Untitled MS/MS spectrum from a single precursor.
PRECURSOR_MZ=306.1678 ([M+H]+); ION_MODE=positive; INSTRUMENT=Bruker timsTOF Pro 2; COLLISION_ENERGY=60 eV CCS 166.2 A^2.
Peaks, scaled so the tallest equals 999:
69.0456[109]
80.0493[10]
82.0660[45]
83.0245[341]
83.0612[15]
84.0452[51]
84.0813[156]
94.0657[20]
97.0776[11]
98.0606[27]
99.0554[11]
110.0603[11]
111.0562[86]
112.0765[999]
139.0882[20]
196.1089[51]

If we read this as [M+H]+, the neutral should be 306.1678 - 1.0073 = 305.1605 Da.
Taking C13H19N7O2 from the 21 candidates at 10 ppm (+1.6 ppm error, RDBE 8).
Fragments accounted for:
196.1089 C9H14N3O2+, loss of C4H6N4
112.0765 C6H10NO+, loss of C7H10N6O
111.0562 C5H7N2O+, loss of C8H13N5O
84.0813 C5H10N+, loss of C8H10N6O2
84.0452 C4H6NO+, loss of C9H14N6O
83.0245 C3H3N2O+, loss of C10H17N5O
82.0660 C5H8N+, loss of C8H12N6O2
69.0456 C3H5N2+, loss of C10H15N5O2
Note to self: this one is Cc1noc(C2CN(Cc3nnnn3C3CC3)CC(C)O2)n1, C13H19N7O2.
